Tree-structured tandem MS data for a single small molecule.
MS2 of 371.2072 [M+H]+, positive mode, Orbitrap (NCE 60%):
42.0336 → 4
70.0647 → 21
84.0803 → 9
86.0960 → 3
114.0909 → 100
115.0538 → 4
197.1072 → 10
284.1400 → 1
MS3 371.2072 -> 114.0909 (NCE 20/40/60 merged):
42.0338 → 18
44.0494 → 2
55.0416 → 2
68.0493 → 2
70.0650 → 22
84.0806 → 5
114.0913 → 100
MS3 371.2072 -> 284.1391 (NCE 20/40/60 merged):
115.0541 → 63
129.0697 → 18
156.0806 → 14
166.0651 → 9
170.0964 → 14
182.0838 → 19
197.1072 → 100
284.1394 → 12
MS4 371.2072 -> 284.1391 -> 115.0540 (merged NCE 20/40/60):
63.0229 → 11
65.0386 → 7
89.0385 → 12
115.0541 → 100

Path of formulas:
C20H27N4O3+ -(C14H15N3O2)-> C6H12NO+
C20H27N4O3+ -(C4H9NO)-> C16H18N3O2+ -(C7H11N3O2)-> C9H7+
Question: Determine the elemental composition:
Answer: C20H26N4O3
Question: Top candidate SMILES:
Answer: Cn1cc(C2CN(C(=O)OCCN3CCOCC3)Cc3ccccc32)cn1
